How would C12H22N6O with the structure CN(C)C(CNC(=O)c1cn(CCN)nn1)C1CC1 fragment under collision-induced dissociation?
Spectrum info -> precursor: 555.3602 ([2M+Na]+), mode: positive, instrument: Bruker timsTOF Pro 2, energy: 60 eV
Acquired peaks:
#1 73.0360:2%
#2 112.1128:53%
#3 118.0275:19%
#4 150.1020:70%
#5 178.0971:29%
#6 186.1124:2%
#7 193.1089:19%
#8 216.1120:31%
#9 244.1168:64%
#10 289.1745:100%
Collision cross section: 258.7
